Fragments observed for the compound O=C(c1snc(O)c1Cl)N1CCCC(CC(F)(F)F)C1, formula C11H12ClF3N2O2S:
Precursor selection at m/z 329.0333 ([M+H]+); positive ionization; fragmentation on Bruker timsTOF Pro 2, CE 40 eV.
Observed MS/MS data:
- Major, 30-100%: 161.942
- Moderate, 5-30%: 111.061 / 128.087 / 168.098 / 329.032
- Minor, 0-5%: 84.080 / 87.061 / 90.940 / 118.936 / 123.042 / 131.066 / 148.093 / 309.027
CCS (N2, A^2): 162.8
